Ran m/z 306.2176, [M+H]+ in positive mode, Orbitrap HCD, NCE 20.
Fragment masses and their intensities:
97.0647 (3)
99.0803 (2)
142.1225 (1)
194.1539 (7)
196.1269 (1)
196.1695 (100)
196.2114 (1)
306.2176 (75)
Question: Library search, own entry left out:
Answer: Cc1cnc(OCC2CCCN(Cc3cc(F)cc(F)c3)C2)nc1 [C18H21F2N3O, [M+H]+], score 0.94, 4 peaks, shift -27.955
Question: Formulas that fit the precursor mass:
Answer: C17H27N3O2 (0.0 ppm), C10H27N9S (-2.3 ppm), C12H28ClN7 (+2.8 ppm), C14H28FN3O3 (-3.8 ppm)
Question: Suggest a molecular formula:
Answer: C17H27N3O2
Question: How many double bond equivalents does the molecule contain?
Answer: 6
Question: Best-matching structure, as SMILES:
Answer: c1nc(OCC2CCCN(CC3CCOCC3)C2)ncc1C
